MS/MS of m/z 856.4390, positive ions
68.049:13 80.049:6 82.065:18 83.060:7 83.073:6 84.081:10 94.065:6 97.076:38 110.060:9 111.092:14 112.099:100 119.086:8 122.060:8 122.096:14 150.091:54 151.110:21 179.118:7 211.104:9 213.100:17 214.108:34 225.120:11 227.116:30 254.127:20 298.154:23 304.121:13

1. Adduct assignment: [M+H]+
2. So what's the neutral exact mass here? 855.4316
3. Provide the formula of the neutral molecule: C46H52BF2N11O3
4. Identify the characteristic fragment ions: 84.081 = tetrahydropyridinium (piperidine type)
5. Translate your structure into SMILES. Cc1cc(C)n2c1C=C1C=CC(CCC(=O)NCCN3CCN(CC=CC(=O)N4CCCC(n5nc(-c6ccc(Oc7ccccc7)cc6)c6c(N)ncnc65)C4)CC3)=[N+]1[B-]2(F)F
6. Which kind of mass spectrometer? Orbitrap ID-X
7. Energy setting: NCE 60%
